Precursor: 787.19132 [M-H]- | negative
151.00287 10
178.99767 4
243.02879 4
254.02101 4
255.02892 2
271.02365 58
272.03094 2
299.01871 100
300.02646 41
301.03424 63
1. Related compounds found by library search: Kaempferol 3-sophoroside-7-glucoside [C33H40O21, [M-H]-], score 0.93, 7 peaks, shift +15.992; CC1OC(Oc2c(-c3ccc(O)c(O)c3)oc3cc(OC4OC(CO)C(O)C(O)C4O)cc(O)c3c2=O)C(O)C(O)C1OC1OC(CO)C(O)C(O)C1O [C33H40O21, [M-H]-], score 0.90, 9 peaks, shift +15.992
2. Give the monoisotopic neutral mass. 788.2011
3. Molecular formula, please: C33H40O22
4. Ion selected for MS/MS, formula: C33H39O22-
5. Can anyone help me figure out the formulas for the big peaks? 301.03424 C15H9O7-, 299.01871 C15H7O7-, 271.02365 C14H7O6-
6. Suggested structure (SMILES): O=c1c(OC2OC(CO)C(O)C(O)C2O)c(-c2ccc(O)c(O)c2)oc2cc(OC3OC(COC4OC(CO)C(O)C(O)C4O)C(O)C(O)C3O)cc(O)c12
7. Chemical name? Quercetin 3-O-beta-D-glucose-7-O-beta-D-gentiobioside
8. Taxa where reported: Gleditsia triacanthos
9. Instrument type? Orbitrap ID-X
10. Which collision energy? NCE 60
